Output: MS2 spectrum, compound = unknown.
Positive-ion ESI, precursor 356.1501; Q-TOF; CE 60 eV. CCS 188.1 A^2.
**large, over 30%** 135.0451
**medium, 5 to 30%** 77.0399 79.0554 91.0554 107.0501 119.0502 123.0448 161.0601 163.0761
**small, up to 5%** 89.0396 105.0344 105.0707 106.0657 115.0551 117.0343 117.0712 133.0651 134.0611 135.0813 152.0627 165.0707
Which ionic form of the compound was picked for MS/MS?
[M+H]+
Precursor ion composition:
C20H22NO5+
Fragment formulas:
163.0761 C10H11O2+; 135.0451 C8H7O2+; 77.0399 C6H5+
Assign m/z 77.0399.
C6H5+
Assigned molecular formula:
C20H21NO5
Please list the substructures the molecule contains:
carboxylic acid, amide, benzene ring
What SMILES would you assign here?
O=C(CCc1ccc2c(c1)OCCCO2)NCc1cccc(C(=O)O)c1
